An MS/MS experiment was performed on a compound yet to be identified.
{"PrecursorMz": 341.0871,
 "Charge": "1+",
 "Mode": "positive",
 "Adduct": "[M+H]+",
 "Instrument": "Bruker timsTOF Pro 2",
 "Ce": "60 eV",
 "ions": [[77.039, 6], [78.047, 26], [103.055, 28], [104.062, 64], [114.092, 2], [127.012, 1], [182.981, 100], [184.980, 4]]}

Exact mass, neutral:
340.0786
Determine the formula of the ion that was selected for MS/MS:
C15H22BrN2O2+
Give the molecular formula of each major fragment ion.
182.981 C8H8Br+; 104.062 C8H8+; 103.055 C8H7+; 78.047 C6H6+; 77.039 C6H5+
Which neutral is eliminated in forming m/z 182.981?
C7H14N2O2
Formula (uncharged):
C15H21BrN2O2
Q: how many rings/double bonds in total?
6
State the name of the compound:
1-[(2-bromo-4-methylphenyl)methyl]-2-(methoxymethyl)pyrrolidine-2-carboxamide
Propose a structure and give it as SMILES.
COCC1(C(N)=O)CCCN1Cc1ccc(C)cc1Br
